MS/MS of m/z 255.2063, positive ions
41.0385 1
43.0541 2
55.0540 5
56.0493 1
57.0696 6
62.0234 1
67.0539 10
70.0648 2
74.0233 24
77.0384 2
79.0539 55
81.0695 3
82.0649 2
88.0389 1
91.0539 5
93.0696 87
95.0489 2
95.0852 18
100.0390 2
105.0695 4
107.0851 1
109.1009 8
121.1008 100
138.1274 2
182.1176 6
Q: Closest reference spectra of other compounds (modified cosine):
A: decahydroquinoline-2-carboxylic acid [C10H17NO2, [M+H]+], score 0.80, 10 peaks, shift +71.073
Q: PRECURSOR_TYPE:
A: [M+H]+
Q: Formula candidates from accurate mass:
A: C14H26N2O2 (-1.6 ppm), C7H23FN8O (+4.5 ppm)
Q: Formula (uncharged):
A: C14H26N2O2
Q: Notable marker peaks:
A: 57.0696 = butyl cation
Q: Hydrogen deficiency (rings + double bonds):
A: 3
Q: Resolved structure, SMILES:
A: CC(C)(C)OC(=O)NCC12CCC(N)(CC1)CC2
Q: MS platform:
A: Orbitrap ID-X
Q: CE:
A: 60% (normalized)
